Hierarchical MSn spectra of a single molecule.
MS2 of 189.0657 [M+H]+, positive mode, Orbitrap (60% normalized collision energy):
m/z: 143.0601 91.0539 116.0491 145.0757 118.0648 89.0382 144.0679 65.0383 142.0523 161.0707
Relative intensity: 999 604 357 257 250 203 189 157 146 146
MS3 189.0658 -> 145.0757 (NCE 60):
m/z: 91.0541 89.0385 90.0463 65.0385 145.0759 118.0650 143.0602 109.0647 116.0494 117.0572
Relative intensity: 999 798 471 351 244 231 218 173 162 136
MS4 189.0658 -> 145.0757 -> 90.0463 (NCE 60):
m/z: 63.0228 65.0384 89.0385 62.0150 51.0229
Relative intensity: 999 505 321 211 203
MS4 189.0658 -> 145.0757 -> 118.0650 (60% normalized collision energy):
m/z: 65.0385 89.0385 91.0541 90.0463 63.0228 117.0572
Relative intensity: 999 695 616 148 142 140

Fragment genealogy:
C10H9N2O2+ -(CO2)-> C9H9N2+ -(CHN)-> C8H8N+
Q: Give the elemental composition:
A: C10H8N2O2
Q: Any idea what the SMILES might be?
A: Cc1cc2nccnc2cc1C(=O)O
Q: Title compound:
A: 7-Methylquinoxaline-6-carboxylic acid
